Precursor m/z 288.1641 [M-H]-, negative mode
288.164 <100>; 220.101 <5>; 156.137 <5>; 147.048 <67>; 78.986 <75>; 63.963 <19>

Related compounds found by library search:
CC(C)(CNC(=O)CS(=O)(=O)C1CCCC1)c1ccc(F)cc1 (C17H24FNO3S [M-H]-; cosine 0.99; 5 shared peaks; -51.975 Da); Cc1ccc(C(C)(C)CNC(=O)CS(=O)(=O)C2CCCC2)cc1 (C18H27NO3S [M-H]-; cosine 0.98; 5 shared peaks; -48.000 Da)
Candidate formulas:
C14H27NO3S (+0.7 ppm), C15H20FN5 (+3.8 ppm), C12H24FN5S (-7.8 ppm); 7 CHNOPSFCl formulas within 10 ppm
Formula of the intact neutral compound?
C14H27NO3S
Annotation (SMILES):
CCC(CC)(CC)NC(=O)CS(=O)(=O)C1CCCC1
Instrument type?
Bruker timsTOF Pro 2
Which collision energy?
stepped 20/40/60 eV
Collision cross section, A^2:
169.4
